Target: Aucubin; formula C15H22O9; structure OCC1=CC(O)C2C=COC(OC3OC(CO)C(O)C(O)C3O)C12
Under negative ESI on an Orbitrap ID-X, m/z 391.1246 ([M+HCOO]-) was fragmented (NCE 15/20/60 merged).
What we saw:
44.9978 ... 84 CHO2-, 165.0552 ... 16 C9H9O3-, 183.0657 ... 100 C9H11O4-, 345.1173 ... 36 C15H21O9-, 391.1229 ... 31
